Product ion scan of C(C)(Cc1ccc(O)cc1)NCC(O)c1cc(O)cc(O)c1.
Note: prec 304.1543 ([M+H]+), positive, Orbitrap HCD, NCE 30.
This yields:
107.0489:44 135.0804:100 152.0706:12 286.1454:3
